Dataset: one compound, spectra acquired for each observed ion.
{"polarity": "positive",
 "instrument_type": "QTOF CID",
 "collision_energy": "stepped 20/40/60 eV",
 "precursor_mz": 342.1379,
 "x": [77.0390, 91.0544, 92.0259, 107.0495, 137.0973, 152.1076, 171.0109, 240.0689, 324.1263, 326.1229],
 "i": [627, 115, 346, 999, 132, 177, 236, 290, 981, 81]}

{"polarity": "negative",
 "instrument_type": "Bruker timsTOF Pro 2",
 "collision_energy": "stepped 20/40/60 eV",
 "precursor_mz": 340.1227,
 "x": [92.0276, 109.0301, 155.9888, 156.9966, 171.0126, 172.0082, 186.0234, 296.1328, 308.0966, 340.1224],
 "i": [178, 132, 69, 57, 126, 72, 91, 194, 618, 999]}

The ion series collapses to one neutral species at 341.1306 from 342.1379 as [M+H]+, 341.1300 from 340.1227 as [M-H]-.
- Chemical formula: C16H23NO5S
- Key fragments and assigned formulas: from the [M-H]- precursor, 308.0966 C15H18NO4S-; 296.1328 C15H22NO3S-; 171.0126 C7H7O3S-; 109.0301 C6H5O2-; 92.0276 C6H4O-
- Suggested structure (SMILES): COc1cccc(S(=O)(=O)N2CCCCC2CCCC(=O)O)c1
